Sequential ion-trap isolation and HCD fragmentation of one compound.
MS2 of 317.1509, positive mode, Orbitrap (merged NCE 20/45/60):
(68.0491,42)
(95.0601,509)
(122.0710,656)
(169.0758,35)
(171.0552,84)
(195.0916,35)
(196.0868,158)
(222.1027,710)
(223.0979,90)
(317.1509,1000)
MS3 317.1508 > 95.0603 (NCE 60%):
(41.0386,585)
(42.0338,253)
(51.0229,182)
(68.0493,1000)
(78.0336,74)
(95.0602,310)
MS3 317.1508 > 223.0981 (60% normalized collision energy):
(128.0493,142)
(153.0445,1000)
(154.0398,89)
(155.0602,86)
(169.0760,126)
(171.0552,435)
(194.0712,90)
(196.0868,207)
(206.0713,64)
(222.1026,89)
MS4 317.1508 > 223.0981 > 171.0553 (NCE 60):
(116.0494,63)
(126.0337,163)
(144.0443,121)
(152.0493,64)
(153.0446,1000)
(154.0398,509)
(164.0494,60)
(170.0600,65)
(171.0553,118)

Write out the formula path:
C18H17N6+ -(C5H6N2)-> C13H11N4+
Precursor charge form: [M+H]+. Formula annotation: C18H16N6. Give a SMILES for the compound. N#Cc1cc2ccccc2nc1N1CCN(c2ccncn2)CC1.
